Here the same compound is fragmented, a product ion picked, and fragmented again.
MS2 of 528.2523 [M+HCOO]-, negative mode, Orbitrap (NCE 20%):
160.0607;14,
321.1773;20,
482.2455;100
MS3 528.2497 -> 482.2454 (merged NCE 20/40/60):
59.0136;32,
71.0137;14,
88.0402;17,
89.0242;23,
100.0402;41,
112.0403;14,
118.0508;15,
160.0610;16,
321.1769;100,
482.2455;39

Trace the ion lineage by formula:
C19H38N5O12- -(CH2O2)-> C18H36N5O10-
Question: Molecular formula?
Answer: C18H37N5O10
Question: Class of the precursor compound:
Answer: Organic oxygen compounds > Organooxygen compounds > Carbohydrates and carbohydrate conjugates
Question: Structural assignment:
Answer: NCC1OC(OC2C(N)CC(N)C(OC3OC(CO)C(O)C(N)C3O)C2O)C(N)C(O)C1O
Question: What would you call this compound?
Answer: bekanamycin
